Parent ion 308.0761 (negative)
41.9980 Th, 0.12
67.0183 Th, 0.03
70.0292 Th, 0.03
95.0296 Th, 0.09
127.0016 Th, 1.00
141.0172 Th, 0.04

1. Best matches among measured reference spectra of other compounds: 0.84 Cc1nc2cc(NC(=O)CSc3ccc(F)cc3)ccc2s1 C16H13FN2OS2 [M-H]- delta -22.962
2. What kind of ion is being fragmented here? [M-H]-
3. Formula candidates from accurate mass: C15H16FNO3S (-0.4 ppm), C9H16ClN5O5 (-2.0 ppm), C10H20ClN5S2 (-4.8 ppm); 25 CHNOPSFCl formulas within 5 ppm
4. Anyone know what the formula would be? C15H16FNO3S
5. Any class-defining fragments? 41.9980 = cyanate
6. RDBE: 8
7. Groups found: amide, alcohol, thioether, benzene ring, furan, aryl fluoride
8. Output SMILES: OC(C)(CNC(=O)CSc1ccc(F)cc1)c1ccco1
9. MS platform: Orbitrap ID-X
10. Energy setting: NCE 60%
